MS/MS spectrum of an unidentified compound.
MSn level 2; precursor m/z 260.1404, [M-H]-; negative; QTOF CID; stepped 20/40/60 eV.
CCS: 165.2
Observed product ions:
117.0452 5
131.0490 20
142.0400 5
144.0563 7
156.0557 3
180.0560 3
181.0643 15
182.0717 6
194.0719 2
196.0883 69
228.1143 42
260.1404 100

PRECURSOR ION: C14H18N3O2-
FRAGMENTS: 228.1143 C13H14N3O-; 196.0883 C12H10N3-; 182.0717 C11H8N3-; 156.0557 C9H6N3-; 144.0563 C8H6N3-; 142.0400 C8H4N3-; 117.0452 C7H5N2-
FORMULA: C14H19N3O2
GROUPS: methoxy; benzene ring; pyrrolidine; imidazole
SMILES: COCC1CC(OC)CN1c1nc2ccccc2[nH]1
